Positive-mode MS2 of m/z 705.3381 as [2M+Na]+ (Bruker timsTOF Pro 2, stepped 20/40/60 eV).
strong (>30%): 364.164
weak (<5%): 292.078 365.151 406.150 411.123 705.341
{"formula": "C19H23N3O3"}
